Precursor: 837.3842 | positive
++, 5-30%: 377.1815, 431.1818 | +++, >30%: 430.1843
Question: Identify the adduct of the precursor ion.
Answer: [2M+Na]+
Question: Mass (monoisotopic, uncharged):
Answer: 407.1957
Question: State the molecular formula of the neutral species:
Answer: C22H25N5O3
Question: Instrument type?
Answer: Bruker timsTOF Pro 2
Question: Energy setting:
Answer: 60 eV
Question: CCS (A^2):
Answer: 288.9
